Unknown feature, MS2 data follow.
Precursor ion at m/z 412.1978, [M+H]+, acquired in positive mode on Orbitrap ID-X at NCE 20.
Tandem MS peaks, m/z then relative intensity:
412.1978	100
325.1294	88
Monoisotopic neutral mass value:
411.1907
State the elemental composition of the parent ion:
C21H26N5O4+
Identify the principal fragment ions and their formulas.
325.1294 C17H17N4O3+
Deduce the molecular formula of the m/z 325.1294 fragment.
C17H17N4O3+
List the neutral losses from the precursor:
C4H9NO (morpholine) to 325.1294
Which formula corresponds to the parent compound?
C21H25N5O4
Q: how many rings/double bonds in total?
12
Which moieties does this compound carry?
amide; tertiary amine; benzene ring; morpholine; pyrimidine
Predicted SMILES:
Cc1ccc(-n2c(=O)[nH]c3c(C(=O)NCCN4CCOCC4)cn(C)c3c2=O)cc1
